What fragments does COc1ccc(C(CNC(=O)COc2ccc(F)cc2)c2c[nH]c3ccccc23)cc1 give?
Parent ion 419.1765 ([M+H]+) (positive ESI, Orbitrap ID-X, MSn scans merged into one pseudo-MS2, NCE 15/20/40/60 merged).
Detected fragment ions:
+++ [>30%] | 125.0396 / 302.1188
++ [5-30%] | 97.0447 / 113.0396 / 121.0647 / 123.0352 / 147.0803 / 162.0912
